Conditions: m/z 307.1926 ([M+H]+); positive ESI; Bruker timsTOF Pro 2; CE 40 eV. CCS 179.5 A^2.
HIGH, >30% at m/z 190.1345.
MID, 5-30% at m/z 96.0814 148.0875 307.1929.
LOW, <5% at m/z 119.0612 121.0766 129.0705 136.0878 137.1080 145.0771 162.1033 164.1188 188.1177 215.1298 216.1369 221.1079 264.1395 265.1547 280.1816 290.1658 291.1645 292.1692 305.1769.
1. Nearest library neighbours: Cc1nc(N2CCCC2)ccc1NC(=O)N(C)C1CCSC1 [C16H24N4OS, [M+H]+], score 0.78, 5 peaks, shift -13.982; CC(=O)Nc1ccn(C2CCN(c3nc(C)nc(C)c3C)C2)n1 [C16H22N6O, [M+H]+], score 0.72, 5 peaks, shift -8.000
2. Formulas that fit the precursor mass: C16H31FS2 (+0.7 ppm), C19H22N4 (+2.9 ppm), C15H27FO5 (+3.5 ppm); 16 CHNOPSFCl formulas within 10 ppm
3. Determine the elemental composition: C19H22N4
4. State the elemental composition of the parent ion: C19H23N4+
5. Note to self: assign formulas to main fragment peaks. 148.0875 C8H10N3+
6. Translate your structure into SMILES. c1(-c2ccc(C)cc2)nn2c(N3CCCC3)cc(C)nc2c1C
